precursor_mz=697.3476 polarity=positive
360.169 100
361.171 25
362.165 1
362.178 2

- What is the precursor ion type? [2M+Na]+
- Exact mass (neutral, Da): 337.1790
- Suggest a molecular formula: C20H23N3O2
- Which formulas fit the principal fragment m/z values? 360.169 C20H23N3NaO2+
- DBE: 11
- Which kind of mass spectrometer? Bruker timsTOF Pro 2
- CE: 20 eV
- Collision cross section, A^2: 262.2
